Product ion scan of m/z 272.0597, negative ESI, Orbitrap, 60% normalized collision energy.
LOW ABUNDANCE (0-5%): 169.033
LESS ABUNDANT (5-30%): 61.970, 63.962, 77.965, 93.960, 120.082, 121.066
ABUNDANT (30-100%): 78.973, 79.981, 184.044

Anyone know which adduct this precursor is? [M-H]-
PRECURSOR_FORMULA: C11H14NO5S-
Note: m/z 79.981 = H2NO2S-
Molecular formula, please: C11H15NO5S
Which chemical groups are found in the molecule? carboxylic acid, alcohol, sulfonamide, benzene ring
Canonical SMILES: c1(S(=O)(=O)NCC(O)C(=O)O)ccc(C)cc1C
